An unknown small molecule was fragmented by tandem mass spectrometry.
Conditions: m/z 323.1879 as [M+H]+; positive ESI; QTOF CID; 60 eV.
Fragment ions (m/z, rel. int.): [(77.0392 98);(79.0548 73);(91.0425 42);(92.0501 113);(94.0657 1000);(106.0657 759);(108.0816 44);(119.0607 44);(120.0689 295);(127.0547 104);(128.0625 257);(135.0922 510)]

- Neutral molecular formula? C19H22N4O
- SMILES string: C1c2ccccc2C2C1C2NC(=O)NCc1cccc(N(C)C)n1
